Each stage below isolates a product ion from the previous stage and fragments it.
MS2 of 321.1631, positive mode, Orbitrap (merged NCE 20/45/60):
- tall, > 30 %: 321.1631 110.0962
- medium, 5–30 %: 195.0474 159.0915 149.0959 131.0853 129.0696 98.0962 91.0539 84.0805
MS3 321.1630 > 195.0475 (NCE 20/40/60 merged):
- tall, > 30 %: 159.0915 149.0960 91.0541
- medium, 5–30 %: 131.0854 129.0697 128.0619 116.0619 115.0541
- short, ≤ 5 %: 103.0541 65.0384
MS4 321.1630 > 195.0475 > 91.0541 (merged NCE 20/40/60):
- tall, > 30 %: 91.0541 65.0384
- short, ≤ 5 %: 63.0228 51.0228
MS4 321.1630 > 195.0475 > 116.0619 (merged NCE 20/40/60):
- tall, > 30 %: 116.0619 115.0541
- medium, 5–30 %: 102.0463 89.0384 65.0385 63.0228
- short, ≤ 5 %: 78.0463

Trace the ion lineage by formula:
C17H25N2O2S+ -(C7H14N2)-> C10H11O2S+ -(C3H4O2S)-> C7H7+
C17H25N2O2S+ -(C7H14N2)-> C10H11O2S+ -(CH3O2S)-> C9H8+
{"adduct": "[M+H]+", "formula": "C17H24N2O2S", "smiles": "O=S(=O)(c1ccc2c(c1)CCCC2)N1CC(N2CCCC2)C1"}
